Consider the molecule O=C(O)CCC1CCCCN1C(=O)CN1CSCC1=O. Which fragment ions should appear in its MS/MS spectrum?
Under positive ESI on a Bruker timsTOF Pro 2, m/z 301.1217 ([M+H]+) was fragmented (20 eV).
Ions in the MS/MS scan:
Major, over 30%:
158.1184 [C8H16NO2+]	144.0122 [C5H6NO2S+]	140.1077 [C8H14NO+]	116.0173 [C4H6NOS+]
Moderate, 5 to 30%:
301.1224 [C13H21N2O4S+]	88.0221 [C3H6NS+]
CCS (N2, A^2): 164.3
